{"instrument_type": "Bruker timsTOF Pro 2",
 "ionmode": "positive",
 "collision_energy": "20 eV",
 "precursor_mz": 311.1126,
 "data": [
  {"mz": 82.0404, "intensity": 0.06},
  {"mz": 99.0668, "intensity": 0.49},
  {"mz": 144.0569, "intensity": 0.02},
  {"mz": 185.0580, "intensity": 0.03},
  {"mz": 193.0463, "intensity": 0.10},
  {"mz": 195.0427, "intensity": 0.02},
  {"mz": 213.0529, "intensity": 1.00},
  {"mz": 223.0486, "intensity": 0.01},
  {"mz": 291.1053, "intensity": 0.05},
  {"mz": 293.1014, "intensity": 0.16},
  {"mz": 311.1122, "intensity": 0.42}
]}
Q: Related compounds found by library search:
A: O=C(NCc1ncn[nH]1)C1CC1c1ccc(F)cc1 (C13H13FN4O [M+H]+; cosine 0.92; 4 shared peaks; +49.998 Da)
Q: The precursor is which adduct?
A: [M+H]+
Q: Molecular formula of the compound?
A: C14H13F3N4O
Q: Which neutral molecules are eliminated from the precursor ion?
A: H2O (water) to 293.1014
Q: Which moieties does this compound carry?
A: amide; benzene ring; trifluoromethyl
Q: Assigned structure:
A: O=C(NCc1nnc[nH]1)C1CC1c1cccc(C(F)(F)F)c1
Q: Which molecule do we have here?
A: N-[(4H-1,2,4-triazol-3-yl)methyl]-2-[3-(trifluoromethyl)phenyl]cyclopropane-1-carboxamide
